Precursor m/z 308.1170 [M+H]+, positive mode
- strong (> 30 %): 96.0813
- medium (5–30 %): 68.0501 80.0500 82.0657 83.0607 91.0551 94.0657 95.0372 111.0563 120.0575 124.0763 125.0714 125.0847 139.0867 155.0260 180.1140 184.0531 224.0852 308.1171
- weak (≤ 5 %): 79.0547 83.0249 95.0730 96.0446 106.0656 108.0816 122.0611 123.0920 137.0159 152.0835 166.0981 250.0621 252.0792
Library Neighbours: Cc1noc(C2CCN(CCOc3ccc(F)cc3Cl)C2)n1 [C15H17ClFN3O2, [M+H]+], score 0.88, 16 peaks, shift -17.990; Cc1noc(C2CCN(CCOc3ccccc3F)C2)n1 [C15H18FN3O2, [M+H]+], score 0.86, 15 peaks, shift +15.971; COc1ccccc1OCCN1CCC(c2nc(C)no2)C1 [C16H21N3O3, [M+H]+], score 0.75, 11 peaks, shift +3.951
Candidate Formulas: C15H18ClN3O2 (+3.2 ppm), C8H20F2N3O5P (-3.7 ppm), C8H20F3N5S2 (-4.9 ppm), C20H18ClN (-9.9 ppm); 42 CHNOPSFCl formulas within 10 ppm
Formula: C15H18ClN3O2
Groups: tertiary amine; benzene ring; pyrrolidine; aryl chloride
Smiles: Cc1noc(C2CCN(CCOc3ccccc3Cl)C2)n1
Instrument: Bruker timsTOF Pro 2
Collision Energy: 40 eV
Ccs: 168.3
